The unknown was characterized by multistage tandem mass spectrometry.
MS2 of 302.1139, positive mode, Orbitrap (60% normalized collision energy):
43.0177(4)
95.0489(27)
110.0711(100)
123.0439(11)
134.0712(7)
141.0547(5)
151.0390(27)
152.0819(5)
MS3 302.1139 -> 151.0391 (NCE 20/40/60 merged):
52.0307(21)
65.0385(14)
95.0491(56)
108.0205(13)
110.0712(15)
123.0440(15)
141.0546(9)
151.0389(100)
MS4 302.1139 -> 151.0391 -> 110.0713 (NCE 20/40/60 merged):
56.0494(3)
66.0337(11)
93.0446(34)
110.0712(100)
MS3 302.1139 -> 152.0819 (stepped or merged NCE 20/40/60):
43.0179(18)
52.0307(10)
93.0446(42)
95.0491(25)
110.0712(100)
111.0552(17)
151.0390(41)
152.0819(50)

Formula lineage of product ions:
C15H16N3O4+ -(C7H9N3O)-> C8H7O3+
Question: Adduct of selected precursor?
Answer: [M+H]+
Question: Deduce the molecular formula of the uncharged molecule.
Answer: C15H15N3O4
Question: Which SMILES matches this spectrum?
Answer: COc1ccc(Oc2ncccc2NC(C)=O)c(C(N)=O)c1
